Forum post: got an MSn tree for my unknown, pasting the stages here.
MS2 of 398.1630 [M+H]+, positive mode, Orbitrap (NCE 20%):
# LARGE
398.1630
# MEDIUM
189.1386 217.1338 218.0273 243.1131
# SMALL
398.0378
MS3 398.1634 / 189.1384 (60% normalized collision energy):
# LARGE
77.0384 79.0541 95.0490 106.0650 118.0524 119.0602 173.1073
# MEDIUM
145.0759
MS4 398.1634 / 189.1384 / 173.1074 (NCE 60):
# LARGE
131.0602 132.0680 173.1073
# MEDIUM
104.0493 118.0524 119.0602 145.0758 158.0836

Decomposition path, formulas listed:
C22H25ClN3O2+, minus C10H8ClNO2 gives C12H17N2+, minus CH4 gives C11H13N2+
Identify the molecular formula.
C22H24ClN3O2
Compound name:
N-[2-(4-CHLOROPHENYL)ETHYL]-5-METHYL-6-OXO-5H,6H,6AH,7H,8H,9H,10H-PYRIDO[1,2-A]QUINOXALINE-3-CARBOXAMIDE
Structure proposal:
c1(C(=O)NCCc2ccc(Cl)cc2)ccc2c(c1)N(C)C(=O)C1CCCCN21
